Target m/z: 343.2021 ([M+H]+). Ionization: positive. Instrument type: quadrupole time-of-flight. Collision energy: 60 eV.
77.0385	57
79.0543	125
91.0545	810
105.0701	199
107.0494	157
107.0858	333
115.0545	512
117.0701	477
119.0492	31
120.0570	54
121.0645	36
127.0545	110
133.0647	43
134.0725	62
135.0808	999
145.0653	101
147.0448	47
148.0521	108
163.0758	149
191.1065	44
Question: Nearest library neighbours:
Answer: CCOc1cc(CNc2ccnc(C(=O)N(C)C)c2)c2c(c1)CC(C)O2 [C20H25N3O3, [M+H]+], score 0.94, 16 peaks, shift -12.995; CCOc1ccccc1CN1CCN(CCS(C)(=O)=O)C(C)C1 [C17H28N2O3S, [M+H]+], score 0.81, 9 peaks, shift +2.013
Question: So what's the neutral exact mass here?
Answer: 342.1943
Question: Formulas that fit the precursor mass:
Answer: C20H26N2O3 (+1.4 ppm), C15H27ClN6O (+3.9 ppm), C10H27FN8O2S (-3.9 ppm), C14H27N6O2P (+4.4 ppm), C14H31ClN2O5 (+7.8 ppm); 39 CHNOPSFCl formulas within 10 ppm
Question: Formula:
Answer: C20H26N2O3
Question: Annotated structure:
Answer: CCOc1cc(CNCc2noc3c2CCCC3)c2c(c1)CC(C)O2
